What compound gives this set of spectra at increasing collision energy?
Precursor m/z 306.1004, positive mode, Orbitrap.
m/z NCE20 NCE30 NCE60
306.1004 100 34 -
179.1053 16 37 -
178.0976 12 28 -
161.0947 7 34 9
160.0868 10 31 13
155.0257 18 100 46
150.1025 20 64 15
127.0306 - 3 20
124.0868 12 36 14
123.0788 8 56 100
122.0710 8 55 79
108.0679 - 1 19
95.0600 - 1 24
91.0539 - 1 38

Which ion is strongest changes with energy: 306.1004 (C15H17ClN3O2+) at the low end, 123.0788 (C6H9N3+) at the high end.
What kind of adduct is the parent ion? [M+H]+
Which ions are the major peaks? 179.1053 C9H13N3O+; 178.0976 C9H12N3O+; 161.0947 C9H11N3+; 160.0868 C9H10N3+; 155.0257 C8H8ClO+; 150.1025 C8H12N3+; 127.0306 C7H8Cl+; 124.0868 C6H10N3+
Q: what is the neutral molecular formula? C15H16ClN3O2
In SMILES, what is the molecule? Cc1cc(CNC(=O)C(C)Oc2cccc(Cl)c2)ncn1
